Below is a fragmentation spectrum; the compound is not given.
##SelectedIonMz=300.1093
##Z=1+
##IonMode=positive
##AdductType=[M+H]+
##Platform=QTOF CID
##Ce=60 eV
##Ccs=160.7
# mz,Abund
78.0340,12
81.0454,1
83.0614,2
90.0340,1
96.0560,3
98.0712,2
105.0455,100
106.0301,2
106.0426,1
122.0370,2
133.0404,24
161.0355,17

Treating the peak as [M+H]+ leaves a neutral of 300.1093 - 1.0073 = 299.1020 Da.
10 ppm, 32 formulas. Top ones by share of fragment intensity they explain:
C14H13N5O3 +0.6 ppm, 100%
C11H14FN5O4 -3.2 ppm, 100%
C9H14ClN9O +3.5 ppm, 100%
C12H18N3O4P -4.9 ppm, 100%
Rather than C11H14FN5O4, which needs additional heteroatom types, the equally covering C14H13N5O3 is selected (+0.6 ppm, RDBE 11).
Candidate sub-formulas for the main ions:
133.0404 C7H5N2O+, loss of C7H9N3O2
105.0455 C6H5N2+, loss of C8H9N3O3
96.0560 C4H6N3+, loss of C10H8N2O3
78.0340 C5H4N+, loss of C9H10N4O3
Parts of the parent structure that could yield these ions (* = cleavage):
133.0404 *c1cccc2[nH]c(=O)[nH]c12
The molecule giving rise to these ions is O=C1CCC(c2noc(-c3cccc4[nH]c(=O)[nH]c34)n2)CN1 (C14H13N5O3).
